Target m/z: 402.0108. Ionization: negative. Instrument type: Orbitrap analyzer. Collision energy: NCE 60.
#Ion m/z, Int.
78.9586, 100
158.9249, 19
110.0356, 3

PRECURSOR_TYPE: [M-H]-. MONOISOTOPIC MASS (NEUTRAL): 403.0182. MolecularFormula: C9H15N3O11P2. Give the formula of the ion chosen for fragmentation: C9H14N3O11P2-. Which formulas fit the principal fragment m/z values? 158.9249 HO6P2-; 110.0356 C4H4N3O-; 78.9586 O3P-. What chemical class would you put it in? Pyrimidine nucleotides / Pyrimidine ribonucleotides. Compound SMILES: Nc1ccn(C2OC(COP(=O)(O)OP(=O)(O)O)C(O)C2O)c(=O)n1. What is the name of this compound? Cytidine 5'-diphosphate. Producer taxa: Homo sapiens.
